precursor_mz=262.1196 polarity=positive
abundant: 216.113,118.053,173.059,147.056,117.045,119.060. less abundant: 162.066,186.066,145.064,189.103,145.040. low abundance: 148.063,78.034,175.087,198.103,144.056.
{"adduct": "[M+H]+", "formula": "C13H15N3O3", "smiles": "CC(C)C(NC(=O)c1ccc2nccn2c1)C(=O)O", "name": "(2S)-2-({imidazo[1,2-a]pyridin-6-yl}formamido)-3-methylbutanoic acid", "instrument": "Bruker timsTOF Pro 2", "collision_energy": "40 eV"}
